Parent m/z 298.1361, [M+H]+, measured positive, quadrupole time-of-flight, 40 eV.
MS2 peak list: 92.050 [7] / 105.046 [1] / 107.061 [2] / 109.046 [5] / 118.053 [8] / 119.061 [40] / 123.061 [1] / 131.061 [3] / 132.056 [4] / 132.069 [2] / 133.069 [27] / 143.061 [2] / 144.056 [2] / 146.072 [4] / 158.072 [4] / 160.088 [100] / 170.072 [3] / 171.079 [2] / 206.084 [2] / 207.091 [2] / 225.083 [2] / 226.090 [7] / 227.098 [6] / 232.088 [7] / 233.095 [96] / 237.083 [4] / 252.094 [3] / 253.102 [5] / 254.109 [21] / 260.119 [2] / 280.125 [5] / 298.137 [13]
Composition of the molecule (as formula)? C17H16FN3O. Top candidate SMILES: Fc1ccccc1C1CN(c2nc3ccccc3[nH]2)CCO1.
